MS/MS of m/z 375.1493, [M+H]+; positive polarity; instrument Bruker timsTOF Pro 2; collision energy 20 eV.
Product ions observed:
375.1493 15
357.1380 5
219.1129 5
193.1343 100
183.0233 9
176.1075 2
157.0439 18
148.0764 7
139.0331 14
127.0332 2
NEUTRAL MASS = 374.1413
FRAGMENTS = 193.1343 C11H17N2O+; 157.0439 C6H9N2OS+; 139.0331 C6H7N2S+
FORMULA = C18H22N4O3S
RDBE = 10
GROUPS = amide, urea, benzene ring, thiazole
SMILES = CN(C)C(=O)c1cccc(CCNC(=O)Nc2nc3c(s2)COCC3)c1
